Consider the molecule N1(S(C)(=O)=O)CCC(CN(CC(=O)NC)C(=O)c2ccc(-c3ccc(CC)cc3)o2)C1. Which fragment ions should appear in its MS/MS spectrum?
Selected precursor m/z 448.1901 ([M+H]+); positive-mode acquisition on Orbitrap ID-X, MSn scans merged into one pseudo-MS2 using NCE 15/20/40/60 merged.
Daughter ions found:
417.1475 (332), 389.1526 (42), 242.1176 (41), 199.0753 (994), 160.0425 (380), 143.0854 (999), 128.0619 (96), 82.0650 (151), 67.0415 (26)
